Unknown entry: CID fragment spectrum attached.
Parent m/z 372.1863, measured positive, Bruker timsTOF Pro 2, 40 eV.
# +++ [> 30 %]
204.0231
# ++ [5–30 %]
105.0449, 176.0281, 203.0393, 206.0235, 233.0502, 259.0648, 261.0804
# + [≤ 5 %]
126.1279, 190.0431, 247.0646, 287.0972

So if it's [M+H]+, the molecule itself is 372.1863 - 1.0073 = 371.1790 Da.
Got 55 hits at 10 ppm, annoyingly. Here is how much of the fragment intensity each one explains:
C11H27ClFN9S +2.0 ppm, 75%
C19H25N5OS +2.8 ppm, 96%
C18H27ClFN3O2 +3.9 ppm, 91%
C17H27FN3O3P +4.4 ppm, 88%
Formula C19H25N5OS matches the most product ion signal (+2.8 ppm, 10 rings plus double bonds).
Top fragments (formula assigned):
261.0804 C12H13N4OS+, loss of C7H13N
233.0502 C10H9N4OS+, loss of C9H17N
204.0231 C9H6N3OS+, loss of C10H20N2
176.0281 C8H6N3S+, loss of C11H20N2O
105.0449 C6H5N2+, loss of C13H21N3OS
Substructure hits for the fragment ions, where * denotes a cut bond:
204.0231 *C(=O)c1csc(Nc2ccccn2)n1
176.0281 *c1csc(Nc2ccccn2)n1
Everything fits N-{4-[4-(cyclobutylmethyl)-1,4-diazepane-1-carbonyl]-1,3-thiazol-2-yl}pyridin-2-amine, C19H25N5OS, SMILES N1(C(=O)c2csc(Nc3ccccn3)n2)CCCN(CC2CCC2)CC1.
